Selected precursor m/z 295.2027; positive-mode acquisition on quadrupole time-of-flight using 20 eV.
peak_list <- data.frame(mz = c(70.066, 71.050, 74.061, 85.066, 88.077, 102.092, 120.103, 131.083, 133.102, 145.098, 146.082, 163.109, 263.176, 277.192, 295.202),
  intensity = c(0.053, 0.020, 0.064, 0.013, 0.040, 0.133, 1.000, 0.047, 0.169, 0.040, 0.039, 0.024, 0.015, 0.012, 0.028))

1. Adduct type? [M+H]+
2. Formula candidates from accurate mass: C15H31ClO3 (-2.5 ppm), C16H26N2O3 (+3.7 ppm), C11H24F2N6O (-8.6 ppm), C9H23FN8O2 (+8.9 ppm); 15 CHNOPSFCl formulas within 10 ppm
3. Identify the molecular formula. C16H26N2O3
4. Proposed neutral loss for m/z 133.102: C6H14N2O3
5. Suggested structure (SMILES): COCCC(CO)NC(=O)NC(C)c1c(C)cccc1C
6. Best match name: 1-[1-(2,6-dimethylphenyl)ethyl]-3-(1-hydroxy-4-methoxybutan-2-yl)urea
